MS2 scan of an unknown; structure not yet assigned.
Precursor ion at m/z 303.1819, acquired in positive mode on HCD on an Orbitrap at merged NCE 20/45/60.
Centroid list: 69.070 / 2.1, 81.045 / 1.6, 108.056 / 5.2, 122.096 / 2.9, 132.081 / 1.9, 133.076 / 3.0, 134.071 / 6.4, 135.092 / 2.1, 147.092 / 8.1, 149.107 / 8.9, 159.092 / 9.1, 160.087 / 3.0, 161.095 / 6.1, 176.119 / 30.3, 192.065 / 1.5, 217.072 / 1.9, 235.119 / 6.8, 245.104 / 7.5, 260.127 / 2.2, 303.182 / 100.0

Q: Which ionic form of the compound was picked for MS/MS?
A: [M+H]+
Q: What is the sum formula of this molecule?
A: C16H22N4O2
Q: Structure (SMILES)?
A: C=CC(C)(C)c1[nH]cnc1C=C1NC(=O)C(C(C)C)NC1=O
Q: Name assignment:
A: Aurantiamine
Q: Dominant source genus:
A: Penicillium
